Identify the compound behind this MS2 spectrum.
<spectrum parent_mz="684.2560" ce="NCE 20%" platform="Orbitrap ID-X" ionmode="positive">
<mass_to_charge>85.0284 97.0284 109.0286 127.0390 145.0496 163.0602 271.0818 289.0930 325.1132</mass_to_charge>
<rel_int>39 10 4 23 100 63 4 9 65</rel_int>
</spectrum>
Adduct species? [M+NH4]+. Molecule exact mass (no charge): 666.2219. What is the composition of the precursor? C24H46NO21+. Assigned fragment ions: 325.1132 C12H21O10+, 163.0602 C6H11O5+, 145.0496 C6H9O4+. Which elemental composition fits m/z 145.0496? C6H9O4+. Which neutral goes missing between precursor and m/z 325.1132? C12H25NO11. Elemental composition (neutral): C24H42O21. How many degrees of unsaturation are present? 4. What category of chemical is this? Organooxygen compounds / Carbohydrates and carbohydrate conjugates. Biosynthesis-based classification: Carbohydrates; Saccharides; Polysaccharides. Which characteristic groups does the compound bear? alcohol; glycoside. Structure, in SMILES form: OCC1OC(OCC2OC(OCC3OC(OCC4OC(O)C(O)C(O)C4O)C(O)C(O)C3O)C(O)C(O)C2O)C(O)C(O)C1O. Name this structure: Isomaltotetraose. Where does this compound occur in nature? Lentinula edodes.
